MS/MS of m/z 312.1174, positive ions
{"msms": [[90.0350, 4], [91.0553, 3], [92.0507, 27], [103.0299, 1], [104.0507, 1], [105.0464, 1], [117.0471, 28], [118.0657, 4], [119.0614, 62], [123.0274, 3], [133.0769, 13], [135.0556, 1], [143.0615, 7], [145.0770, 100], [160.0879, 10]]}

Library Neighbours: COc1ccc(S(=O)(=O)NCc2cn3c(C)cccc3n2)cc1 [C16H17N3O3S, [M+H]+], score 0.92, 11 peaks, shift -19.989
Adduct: [M+H]+
Formula: C17H17N3OS
Fragments: 160.0879 C9H10N3+; 145.0770 C9H9N2+; 143.0615 C9H7N2+; 133.0769 C8H9N2+; 119.0614 C7H7N2+
Rdbe: 11
Smiles: Cc1cccc2nc(CNC(=O)CSc3ccccc3)cn12
Instrument: Bruker timsTOF Pro 2
Collision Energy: 60 eV
Ccs: 169.8
